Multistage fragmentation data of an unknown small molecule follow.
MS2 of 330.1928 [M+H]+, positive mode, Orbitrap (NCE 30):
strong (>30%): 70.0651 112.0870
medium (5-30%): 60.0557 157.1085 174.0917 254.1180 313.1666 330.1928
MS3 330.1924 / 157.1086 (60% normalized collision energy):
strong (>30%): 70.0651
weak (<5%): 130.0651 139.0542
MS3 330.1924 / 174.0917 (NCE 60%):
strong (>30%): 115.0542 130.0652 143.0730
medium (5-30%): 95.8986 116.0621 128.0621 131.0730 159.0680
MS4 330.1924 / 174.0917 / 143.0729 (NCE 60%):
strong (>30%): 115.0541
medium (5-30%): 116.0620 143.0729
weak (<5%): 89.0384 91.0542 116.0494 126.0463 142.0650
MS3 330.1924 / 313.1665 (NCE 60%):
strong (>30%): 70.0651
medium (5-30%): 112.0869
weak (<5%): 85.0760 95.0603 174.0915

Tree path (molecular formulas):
C17H24N5O2+, minus C11H11NO gives C6H13N4O+
C17H24N5O2+, minus C6H12N4O gives C11H12NO+, minus CH3O gives C10H9N+
C17H24N5O2+, minus H3N gives C17H21N4O2+
formula	C17H23N5O2
name	H-Arg-4MbetaNA
smiles	COc1cc(NC(=O)C(N)CCCN=C(N)N)cc2ccccc12
